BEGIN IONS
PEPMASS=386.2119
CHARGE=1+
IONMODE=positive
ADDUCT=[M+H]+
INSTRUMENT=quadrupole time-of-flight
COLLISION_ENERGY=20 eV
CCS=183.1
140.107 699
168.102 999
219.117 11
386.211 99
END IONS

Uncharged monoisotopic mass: 385.2035. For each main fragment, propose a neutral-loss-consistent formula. 168.102 C9H14NO2+; 140.107 C8H14NO+. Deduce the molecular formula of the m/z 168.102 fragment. C9H14NO2+. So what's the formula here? C18H31N3O4S. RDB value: 5. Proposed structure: CC(C)C(C(=O)N1CCC(S(=O)(=O)N2CCCC2)CC1)N1CCCC1=O.
